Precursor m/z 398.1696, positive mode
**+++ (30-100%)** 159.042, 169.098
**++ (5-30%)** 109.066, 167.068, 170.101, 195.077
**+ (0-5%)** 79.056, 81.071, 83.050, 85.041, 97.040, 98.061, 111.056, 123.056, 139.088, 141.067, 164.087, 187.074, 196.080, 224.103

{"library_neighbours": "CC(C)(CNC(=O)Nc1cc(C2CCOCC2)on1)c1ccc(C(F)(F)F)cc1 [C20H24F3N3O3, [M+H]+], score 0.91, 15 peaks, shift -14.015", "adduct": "[M+H]+", "neutral_mass": "397.1613", "formula": "C19H22F3N3O3", "smiles": "CC(CNC(=O)Nc1cc(C2CCOCC2)on1)c1ccc(C(F)(F)F)cc1", "name": "3-[5-(oxan-4-yl)-1,2-oxazol-3-yl]-1-{2-[4-(trifluoromethyl)phenyl]propyl}urea", "instrument": "Bruker timsTOF Pro 2", "collision_energy": "40 eV", "ccs": "187.7"}
